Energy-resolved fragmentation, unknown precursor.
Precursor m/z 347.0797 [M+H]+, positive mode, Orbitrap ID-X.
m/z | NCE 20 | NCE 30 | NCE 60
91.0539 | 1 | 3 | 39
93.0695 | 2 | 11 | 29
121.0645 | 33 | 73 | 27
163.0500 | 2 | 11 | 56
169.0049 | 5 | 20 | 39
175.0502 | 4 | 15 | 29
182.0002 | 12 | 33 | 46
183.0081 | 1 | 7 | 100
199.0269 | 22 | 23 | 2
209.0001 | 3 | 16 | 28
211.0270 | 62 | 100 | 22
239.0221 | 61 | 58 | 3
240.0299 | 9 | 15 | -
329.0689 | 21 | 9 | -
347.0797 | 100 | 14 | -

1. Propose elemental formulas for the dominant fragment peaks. 329.0689 C17H14ClN2O3+; 239.0221 C10H8ClN2O3+; 211.0270 C9H8ClN2O2+; 199.0269 C8H8ClN2O2+; 182.0002 C8H5ClNO2+; 175.0502 C9H7N2O2+; 163.0500 C8H7N2O2+; 121.0645 C8H9O+
2. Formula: C17H15ClN2O4
3. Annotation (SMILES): Cc1ccc(OCC(=O)NN=Cc2cc3c(cc2Cl)OCO3)cc1
